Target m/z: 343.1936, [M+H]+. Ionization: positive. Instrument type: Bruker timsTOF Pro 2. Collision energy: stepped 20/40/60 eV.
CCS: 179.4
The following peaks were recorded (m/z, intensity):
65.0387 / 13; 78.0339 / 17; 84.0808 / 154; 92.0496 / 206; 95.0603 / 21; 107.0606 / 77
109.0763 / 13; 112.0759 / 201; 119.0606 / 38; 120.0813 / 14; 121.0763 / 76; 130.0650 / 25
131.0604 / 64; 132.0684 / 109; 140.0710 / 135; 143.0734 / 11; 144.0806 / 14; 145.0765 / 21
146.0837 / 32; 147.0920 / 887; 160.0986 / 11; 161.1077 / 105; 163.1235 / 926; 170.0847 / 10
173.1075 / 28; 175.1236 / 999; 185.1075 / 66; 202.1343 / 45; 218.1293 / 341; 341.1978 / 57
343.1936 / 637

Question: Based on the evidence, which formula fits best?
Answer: C19H23FN4O
Question: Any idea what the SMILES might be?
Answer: O=C(NCc1ccccc1F)NCc1cccnc1N1CCCCC1
